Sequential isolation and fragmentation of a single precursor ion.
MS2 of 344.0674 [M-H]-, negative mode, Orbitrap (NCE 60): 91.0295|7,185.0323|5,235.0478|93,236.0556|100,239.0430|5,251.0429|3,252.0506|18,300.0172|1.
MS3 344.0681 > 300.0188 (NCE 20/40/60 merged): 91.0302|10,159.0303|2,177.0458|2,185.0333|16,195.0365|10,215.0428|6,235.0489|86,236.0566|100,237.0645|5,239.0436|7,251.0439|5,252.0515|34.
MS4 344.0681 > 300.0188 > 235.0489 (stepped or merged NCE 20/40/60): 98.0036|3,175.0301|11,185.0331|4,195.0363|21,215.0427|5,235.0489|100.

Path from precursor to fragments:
C14H13F3N3O2S- -(C2H6N)-> C12H7F3N2O2S- -(HO2S)-> C12H6F3N2-
formula: C14H14F3N3O2S
smiles: CN(C)S(=O)(=O)c1ccc(Nc2cccc(C(F)(F)F)c2)nc1
